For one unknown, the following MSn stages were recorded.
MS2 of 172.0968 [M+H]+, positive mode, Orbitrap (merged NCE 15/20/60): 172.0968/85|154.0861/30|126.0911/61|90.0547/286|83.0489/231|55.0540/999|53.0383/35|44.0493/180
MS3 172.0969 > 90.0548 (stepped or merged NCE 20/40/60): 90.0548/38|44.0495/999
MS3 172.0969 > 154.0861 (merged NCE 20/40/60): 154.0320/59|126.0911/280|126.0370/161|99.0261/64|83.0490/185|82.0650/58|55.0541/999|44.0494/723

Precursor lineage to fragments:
C8H14NO3+ -(C5H6O)-> C3H8NO2+
C8H14NO3+ -(H2O)-> C8H12NO2+
- Determine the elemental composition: C8H13NO3
- Proposed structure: CC(NC(=O)C1CCC1)C(=O)O
- Name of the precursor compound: 2-(cyclobutylformamido)propanoic acid
